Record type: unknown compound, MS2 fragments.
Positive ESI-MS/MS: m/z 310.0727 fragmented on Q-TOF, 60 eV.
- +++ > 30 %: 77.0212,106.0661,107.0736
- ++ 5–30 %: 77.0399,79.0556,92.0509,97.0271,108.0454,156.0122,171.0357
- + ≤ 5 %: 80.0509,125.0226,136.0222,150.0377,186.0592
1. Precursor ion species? [M+H]+
2. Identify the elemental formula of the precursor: C12H15F3NO3S+
3. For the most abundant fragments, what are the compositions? 97.0271 C3H4F3+, 77.0212 C3H3F2+
4. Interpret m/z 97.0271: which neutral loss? C9H11NO3S
5. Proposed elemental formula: C12H14F3NO3S
6. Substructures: amide; benzene ring; trifluoromethyl
7. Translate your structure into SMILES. FC(F)(F)CCC(=O)N(C)c1ccccc1S(C)(=O)=O
8. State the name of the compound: 4,4,4-trifluoro-N-(2-methanesulfonylphenyl)-N-methylbutanamide
